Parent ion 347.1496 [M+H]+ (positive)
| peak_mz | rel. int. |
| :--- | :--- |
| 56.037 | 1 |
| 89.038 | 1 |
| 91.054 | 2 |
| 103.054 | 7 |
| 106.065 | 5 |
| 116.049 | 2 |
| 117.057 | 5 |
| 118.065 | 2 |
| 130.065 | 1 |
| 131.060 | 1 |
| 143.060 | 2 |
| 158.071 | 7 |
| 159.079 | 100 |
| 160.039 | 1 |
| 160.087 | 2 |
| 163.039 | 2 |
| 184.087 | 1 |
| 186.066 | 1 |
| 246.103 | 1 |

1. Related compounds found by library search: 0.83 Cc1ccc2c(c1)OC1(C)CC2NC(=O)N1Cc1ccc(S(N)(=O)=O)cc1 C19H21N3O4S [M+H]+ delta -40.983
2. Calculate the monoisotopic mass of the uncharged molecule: 346.1430
3. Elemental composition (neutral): C20H18N4O2
4. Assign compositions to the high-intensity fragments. 159.079 C9H9N3+, 158.071 C9H8N3+, 117.057 C8H7N+, 106.065 C7H8N+
5. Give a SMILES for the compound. CC(=O)N1c2nc(-c3ccccc3)cn2N(C(C)=O)C1c1ccccc1
6. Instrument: Orbitrap ID-X
7. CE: NCE 60%
